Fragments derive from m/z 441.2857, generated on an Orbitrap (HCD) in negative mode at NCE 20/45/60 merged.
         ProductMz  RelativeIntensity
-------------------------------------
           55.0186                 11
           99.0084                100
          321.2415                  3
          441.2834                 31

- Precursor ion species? [M-H]-
- What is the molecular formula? C24H42O7
- Interpreted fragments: 99.0084 C4H3O3-, 55.0186 C3H3O-
- What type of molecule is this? Lipids and lipid-like molecules > Prenol lipids > Diterpenoids
- Report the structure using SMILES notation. C(CC(=O)OCCC(C)CCC1(C)C(C)CCC2(C)C1CC(O)C(O)C2(C)O)C(=O)O
